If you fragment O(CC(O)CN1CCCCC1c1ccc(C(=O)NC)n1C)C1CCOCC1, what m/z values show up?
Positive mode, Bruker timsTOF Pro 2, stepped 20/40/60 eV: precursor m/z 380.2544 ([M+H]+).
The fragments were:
mz,intensity,formula
380.255,100,C20H34N3O4+
148.113,53,C10H14N+
205.134,47,C12H17N2O+
94.065,15,C6H8N+
192.102,15,
349.213,15,C19H29N2O4+
174.092,9,C11H12NO+
Collision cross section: 191.0
